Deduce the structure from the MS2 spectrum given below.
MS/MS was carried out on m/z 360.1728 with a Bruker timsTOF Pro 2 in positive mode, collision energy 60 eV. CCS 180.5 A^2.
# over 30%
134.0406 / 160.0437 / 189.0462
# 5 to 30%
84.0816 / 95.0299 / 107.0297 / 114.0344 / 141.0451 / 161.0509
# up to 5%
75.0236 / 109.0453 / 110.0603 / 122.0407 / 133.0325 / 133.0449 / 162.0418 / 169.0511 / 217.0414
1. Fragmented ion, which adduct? [M+H]+
2. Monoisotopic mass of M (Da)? 359.1645
3. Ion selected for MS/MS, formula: C19H23FN3O3+
4. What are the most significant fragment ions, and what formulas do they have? 189.0462 C10H6FN2O+; 160.0437 C9H5FN2+; 141.0451 C9H5N2+
5. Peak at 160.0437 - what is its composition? C9H5FN2+
6. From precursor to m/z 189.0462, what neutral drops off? C9H17NO2
7. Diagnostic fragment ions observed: 109.0453 = fluorobenzyl; 84.0816 = tetrahydropyridinium (piperidine type)
8. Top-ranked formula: C19H22FN3O3
9. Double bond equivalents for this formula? 10
10. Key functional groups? amide, benzene ring, piperidine, aryl fluoride
11. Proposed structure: CC(C)OC1CCCN(C(=O)c2nn(-c3ccc(F)cc3)ccc2=O)C1
12. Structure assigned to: 1-(4-fluorophenyl)-3-[3-(propan-2-yloxy)piperidine-1-carbonyl]-1,4-dihydropyridazin-4-one
